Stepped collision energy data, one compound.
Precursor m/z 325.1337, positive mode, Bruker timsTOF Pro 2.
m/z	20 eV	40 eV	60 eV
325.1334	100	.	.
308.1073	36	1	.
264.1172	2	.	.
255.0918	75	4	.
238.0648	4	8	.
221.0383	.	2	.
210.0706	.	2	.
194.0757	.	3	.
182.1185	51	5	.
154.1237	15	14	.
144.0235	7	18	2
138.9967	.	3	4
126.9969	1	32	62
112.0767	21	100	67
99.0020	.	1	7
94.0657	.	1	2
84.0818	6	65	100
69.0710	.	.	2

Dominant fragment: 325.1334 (C14H21N4O3S+) at low energy, 84.0818 (C5H10N+) at high energy.
adduct	[M+H]+
fragments	308.1073 C14H18N3O3S+; 255.0918 C10H15N4O2S+; 182.1185 C10H16NO2+; 154.1237 C9H16NO+; 144.0235 C4H6N3OS+; 126.9969 C4H3N2OS+; 112.0767 C6H10NO+; 84.0818 C5H10N+
formula	C14H20N4O3S
smiles	CCCC(=O)N1CCCC(C(=O)Nc2nc(C(N)=O)cs2)C1
